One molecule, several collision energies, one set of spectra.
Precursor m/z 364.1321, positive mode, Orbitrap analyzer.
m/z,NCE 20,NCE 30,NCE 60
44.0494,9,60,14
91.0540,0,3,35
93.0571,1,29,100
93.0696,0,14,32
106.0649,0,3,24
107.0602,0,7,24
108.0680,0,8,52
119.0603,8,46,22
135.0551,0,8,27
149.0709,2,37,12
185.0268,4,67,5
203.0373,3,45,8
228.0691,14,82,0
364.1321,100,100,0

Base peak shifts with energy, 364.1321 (C17H22N3O4S+) first, then 93.0571 (C6H7N+) at the top of the ramp.
adduct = [M+H]+
fragments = 228.0691 C10H14NO3S+; 185.0268 C8H9O3S+; 149.0709 C8H9N2O+; 135.0551 C7H7N2O+; 119.0603 C7H7N2+; 108.0680 C6H8N2+; 107.0602 C6H7N2+; 93.0696 C7H9+
formula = C17H21N3O4S
smiles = O=S(=O)(c1cc(C)ccc1OC)N(C)CC(=O)NCc1ccncc1
